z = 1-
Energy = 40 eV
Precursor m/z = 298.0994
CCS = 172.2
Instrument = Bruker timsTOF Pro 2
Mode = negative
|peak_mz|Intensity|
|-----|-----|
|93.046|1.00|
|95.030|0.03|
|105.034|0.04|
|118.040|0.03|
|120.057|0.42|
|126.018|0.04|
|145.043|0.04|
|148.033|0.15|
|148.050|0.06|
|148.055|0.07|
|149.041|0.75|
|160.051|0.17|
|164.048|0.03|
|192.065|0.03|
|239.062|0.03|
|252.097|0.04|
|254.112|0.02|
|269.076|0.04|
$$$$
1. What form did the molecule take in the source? [M-H]-
2. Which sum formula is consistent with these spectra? C16H14FN3O2
3. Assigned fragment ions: 149.041 C9H6FO-, 120.057 C6H6N3-, 93.046 C5H5N2-
4. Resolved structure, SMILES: Cc1ccc(F)c2oc(C(=O)N3CCc4cn[nH]c4C3)cc12
5. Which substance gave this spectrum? 6-(7-fluoro-4-methyl-1-benzofuran-2-carbonyl)-1H,4H,5H,6H,7H-pyrazolo[3,4-c]pyridine
